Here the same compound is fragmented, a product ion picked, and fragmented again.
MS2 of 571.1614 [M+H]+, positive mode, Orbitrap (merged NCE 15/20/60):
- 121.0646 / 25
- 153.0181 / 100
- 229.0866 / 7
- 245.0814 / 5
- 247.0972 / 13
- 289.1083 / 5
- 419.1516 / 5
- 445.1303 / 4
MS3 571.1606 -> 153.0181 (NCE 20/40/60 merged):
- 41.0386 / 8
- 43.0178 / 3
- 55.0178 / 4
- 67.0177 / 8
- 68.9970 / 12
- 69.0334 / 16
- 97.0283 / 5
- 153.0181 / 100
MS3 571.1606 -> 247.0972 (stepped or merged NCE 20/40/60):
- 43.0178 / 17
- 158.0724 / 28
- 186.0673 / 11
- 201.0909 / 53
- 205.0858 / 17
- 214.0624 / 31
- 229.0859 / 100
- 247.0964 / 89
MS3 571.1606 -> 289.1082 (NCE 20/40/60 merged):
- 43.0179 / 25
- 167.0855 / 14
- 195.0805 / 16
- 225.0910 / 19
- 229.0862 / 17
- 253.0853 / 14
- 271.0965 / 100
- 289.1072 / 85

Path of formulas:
C32H27O10+ -(C25H22O6)-> C7H5O4+
C32H27O10+ -(C18H12O6)-> C14H15O4+
C32H27O10+ -(C16H10O5)-> C16H17O5+
{"formula": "C32H26O10", "class": "Flavonoids / Biflavonoids and polyflavonoids", "smiles": "COc1ccc(C2Oc3cc(O)cc(O)c3C(=O)C2C2C(=O)c3c(O)cc(O)cc3OC2c2ccc(OC)cc2)cc1", "name": "(-)-CHAMAEJASMENIN B", "main_family": "Thymelaeaceae"}
